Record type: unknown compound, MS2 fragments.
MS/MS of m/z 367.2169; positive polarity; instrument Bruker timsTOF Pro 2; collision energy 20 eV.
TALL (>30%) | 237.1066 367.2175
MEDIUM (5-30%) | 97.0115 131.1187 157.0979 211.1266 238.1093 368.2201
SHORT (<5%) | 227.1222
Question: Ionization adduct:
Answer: [M+H]+
Question: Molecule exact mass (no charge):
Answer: 366.2089
Question: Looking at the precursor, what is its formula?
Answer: C18H31N4O2S+
Question: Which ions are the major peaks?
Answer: 237.1066 C12H17N2OS+, 211.1266 C11H19N2S+, 157.0979 C7H13N2O2+, 131.1187 C6H15N2O+, 97.0115 C5H5S+
Question: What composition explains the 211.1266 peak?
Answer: C11H19N2S+
Question: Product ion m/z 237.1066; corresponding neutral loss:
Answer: C6H14N2O
Question: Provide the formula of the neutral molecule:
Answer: C18H30N4O2S
Question: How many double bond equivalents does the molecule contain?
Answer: 6
Question: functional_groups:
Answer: tertiary amine, urea, piperidine, morpholine, thiophene
Question: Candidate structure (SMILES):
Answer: CN1CCOC(CNC(=O)NCC2CCN(Cc3cccs3)CC2)C1
